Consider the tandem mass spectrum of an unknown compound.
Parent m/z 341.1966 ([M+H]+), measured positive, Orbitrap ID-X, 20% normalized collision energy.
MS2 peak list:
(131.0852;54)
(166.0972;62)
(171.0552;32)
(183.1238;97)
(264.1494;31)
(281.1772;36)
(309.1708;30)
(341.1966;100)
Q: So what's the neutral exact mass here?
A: 340.1899
Q: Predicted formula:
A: C19H24N4O2
Q: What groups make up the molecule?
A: amide; methoxy; benzene ring
Q: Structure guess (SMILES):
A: COCc1nc2n(n1)CCCC2NC(=O)C(c1ccccc1)C1CC1
